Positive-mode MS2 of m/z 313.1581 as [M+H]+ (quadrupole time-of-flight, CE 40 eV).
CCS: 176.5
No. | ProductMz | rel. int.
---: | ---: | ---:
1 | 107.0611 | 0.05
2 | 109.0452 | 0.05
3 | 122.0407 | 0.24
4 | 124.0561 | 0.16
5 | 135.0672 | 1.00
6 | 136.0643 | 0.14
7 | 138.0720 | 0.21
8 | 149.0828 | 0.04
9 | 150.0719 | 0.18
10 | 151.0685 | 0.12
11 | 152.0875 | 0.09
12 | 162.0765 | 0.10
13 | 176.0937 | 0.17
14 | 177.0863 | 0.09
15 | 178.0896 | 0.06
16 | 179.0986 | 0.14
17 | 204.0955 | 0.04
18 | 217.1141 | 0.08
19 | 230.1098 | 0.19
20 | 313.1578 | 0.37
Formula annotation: C16H17FN6
Major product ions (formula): 179.0986 C10H12FN2+; 176.0937 C8H10N5+; 151.0685 C8H8FN2+; 150.0719 C9H9FN+; 138.0720 C8H9FN+; 135.0672 C6H7N4+; 124.0561 C7H7FN+; 122.0407 C7H5FN+
What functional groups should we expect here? aniline nitrogen; benzene ring; piperazine; aryl fluoride
Give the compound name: 1-(2-fluorophenyl)-4-{3-methyl-[1,2,4]triazolo[4,3-b]pyridazin-6-yl}piperazine
Structure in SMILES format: Cc1nnc2ccc(N3CCN(c4ccccc4F)CC3)nn12
